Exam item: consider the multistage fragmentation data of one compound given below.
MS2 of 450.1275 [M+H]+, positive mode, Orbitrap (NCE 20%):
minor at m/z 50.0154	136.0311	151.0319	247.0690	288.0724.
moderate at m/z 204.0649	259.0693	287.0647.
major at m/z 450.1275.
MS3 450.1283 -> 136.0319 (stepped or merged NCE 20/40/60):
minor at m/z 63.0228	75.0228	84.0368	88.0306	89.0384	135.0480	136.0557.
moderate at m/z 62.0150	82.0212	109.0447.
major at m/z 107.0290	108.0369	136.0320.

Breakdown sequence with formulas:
C24H21FN3O3S+ -(C16H16N3O2S)-> C8H5FO+
- what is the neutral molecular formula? C24H20FN3O3S
- Chemotaxonomic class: Isoquinolines and derivatives / Isoquinolones and derivatives
- Tentative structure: O=C1NCCc2c(OCC(=O)N3N=C(c4cccs4)CC3c3ccc(F)cc3)cccc21
